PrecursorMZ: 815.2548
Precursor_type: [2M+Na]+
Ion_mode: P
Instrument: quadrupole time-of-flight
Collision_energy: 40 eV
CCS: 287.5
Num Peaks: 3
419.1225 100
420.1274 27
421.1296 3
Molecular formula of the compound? C17H16F4N6O.
